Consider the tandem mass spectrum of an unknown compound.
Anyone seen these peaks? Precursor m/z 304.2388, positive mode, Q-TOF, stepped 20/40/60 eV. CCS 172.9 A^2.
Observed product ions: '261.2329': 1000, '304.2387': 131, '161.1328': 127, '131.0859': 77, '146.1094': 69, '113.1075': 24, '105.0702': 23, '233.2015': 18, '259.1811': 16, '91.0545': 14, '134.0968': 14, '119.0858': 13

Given [M+H]+, one obtains M = 304.2388 - 1.0073 = 303.2315 Da.
The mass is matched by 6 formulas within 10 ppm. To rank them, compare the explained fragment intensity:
C18H29N3O +1.5 ppm, 100%
C11H26FN9 +6.6 ppm, 17%
C15H30FN3O2 -2.2 ppm, 7%
C16H34NO2P -3.9 ppm, 5%
C15H33N3OS -9.6 ppm, 2%
Peak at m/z 261.2329: consistent with C17H29N2+ from C18H29N3O, impossible for C11H26FN9.
Record: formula C18H29N3O; mass accuracy +1.5 ppm; RDBE 6; chosen by fragment support.
Formulas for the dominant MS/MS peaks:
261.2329 C17H29N2+, loss of isocyanic acid (CHNO)
161.1328 C12H17+, loss of C6H13N3O
146.1094 C11H14+, loss of C7H16N3O
131.0859 C10H11+, loss of C8H19N3O
Substructure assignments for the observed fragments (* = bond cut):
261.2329 *N1CCCN(CCc2ccc(C(C)(C)C)cc2)CC1
161.1328 *CCc1ccc(C(C)(C)C)cc1
146.1094 *Cc1ccc(C(C)(C)C)cc1
131.0859 *c1ccc(C(C)(C)C)cc1
Taken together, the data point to CC(C)(C)c1ccc(CCN2CCCN(C(N)=O)CC2)cc1 (C18H29N3O).
